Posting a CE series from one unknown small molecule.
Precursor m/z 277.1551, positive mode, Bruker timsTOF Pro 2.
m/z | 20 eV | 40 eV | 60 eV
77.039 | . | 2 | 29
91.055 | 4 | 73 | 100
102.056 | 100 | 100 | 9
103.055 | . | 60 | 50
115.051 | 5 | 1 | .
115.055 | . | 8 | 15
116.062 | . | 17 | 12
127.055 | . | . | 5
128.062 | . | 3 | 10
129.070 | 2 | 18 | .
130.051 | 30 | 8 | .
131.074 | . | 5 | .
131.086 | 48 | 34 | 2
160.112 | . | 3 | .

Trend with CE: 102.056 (C4H8NO2+) dominant early, 91.055 (C7H7+) dominant late.
1. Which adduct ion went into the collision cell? [M+H]+
2. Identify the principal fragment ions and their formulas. 131.086 C10H11+; 130.051 C5H8NO3+; 129.070 C10H9+; 128.062 C10H8+; 116.062 C9H8+; 115.055 C9H7+; 103.055 C8H7+; 102.056 C4H8NO2+
3. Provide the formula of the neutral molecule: C15H20N2O3
4. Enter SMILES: COC(=O)N(C)CC(=O)NCC1(c2ccccc2)CC1
